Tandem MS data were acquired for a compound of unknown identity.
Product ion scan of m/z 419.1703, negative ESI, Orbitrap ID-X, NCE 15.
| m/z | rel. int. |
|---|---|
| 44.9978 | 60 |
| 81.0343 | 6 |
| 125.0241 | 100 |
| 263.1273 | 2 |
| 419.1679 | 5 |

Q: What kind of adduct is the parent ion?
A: [M+HCOO]-
Q: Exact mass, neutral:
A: 374.1729
Q: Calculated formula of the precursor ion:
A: C22H27O8-
Q: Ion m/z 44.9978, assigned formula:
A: CHO2-
Q: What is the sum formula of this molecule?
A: C21H26O6
Q: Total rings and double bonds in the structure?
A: 9
Q: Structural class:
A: Organoheterocyclic compounds / Naphthofurans
Q: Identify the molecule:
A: Ustusolate e
Q: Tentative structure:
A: C1(OC(=O)C=CC=CC=O)C=C2COC(=O)C2(O)C2(C)CCCC(C)(C)C12
